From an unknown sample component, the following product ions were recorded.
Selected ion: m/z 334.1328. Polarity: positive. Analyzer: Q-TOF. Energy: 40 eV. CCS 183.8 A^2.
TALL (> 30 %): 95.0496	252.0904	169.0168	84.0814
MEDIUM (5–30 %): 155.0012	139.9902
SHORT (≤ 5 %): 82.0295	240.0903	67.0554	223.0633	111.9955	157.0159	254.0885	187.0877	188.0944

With [M+H]+ as the ion type, we get M = 334.1328 - 1.0073 = 333.1255.
Accurate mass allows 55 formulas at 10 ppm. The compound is C17H20ClN3O2 (+3.4 ppm, 9 rings plus double bonds).
Given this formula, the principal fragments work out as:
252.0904 C12H15ClN3O+, loss of C5H6O
169.0168 C7H6ClN2O+, loss of C10H15NO
155.0012 C6H4ClN2O+, loss of C11H17NO
139.9902 C6H3ClNO+, loss of C11H18N2O
95.0496 C6H7O+, loss of C11H14ClN3O
84.0814 C5H10N+, loss of C12H11ClN2O2; tetrahydropyridinium (piperidine type)
82.0295 C4H4NO+, loss of C13H17ClN2O
Which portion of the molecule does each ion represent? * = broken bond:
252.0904 *CNc1ncc(C(=O)N2CCCCC2)cc1Cl
169.0168 *CNc1ncc(C(*)=O)cc1Cl
155.0012 *Nc1ncc(C(*)=O)cc1Cl
139.9902 *C(=O)c1cnc(*)c(Cl)c1
Assigned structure Cc1ccoc1CNc1ncc(C(=O)N2CCCCC2)cc1Cl; molecular formula C17H20ClN3O2.
